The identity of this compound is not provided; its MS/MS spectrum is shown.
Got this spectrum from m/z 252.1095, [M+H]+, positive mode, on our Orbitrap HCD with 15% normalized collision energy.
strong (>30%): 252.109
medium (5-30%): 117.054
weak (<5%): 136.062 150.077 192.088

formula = C10H13N5O3
class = Imidazopyrimidines / Purines and purine derivatives
groups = ester, alcohol, methoxy, imidazole, pyrimidine
smiles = COC(=O)C(O)CCn1cnc2c(N)ncnc21
